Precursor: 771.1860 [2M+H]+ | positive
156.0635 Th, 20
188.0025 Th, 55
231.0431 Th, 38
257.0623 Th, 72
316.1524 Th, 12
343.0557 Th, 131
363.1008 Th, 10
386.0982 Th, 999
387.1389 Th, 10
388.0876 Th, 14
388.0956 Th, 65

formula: C16H17F2N3O4S
instrument: Bruker timsTOF Pro 2
collision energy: 20/40/60 eV combined
ccs: 250.9
